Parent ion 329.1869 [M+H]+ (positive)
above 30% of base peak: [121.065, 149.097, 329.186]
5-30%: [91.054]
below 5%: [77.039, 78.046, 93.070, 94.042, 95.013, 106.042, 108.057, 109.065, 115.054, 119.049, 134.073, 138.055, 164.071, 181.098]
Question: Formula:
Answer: C19H24N2O3
Question: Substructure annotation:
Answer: amide, methoxy, tertiary amine, benzene ring, piperazine, furan
Question: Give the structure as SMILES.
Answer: COc1ccc(C(C)CN2CCN(C(=O)c3ccco3)CC2)cc1
Question: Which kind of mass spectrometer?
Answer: Bruker timsTOF Pro 2
Question: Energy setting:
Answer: 20/40/60 eV combined
Question: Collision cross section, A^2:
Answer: 181.6
